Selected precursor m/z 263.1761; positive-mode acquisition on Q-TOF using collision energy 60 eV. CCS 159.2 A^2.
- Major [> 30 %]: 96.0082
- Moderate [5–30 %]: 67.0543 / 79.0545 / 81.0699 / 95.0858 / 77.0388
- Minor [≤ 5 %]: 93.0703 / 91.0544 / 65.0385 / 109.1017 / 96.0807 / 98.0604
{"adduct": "[M+H]+", "precursor_ion": "C15H23N2O2+", "formula": "C15H22N2O2", "rdbe": "6", "smiles": "O=C(c1ccon1)N1CCCC2(CCCCCC2)C1", "name": "2-(1,2-oxazole-3-carbonyl)-2-azaspiro[5.6]dodecane"}
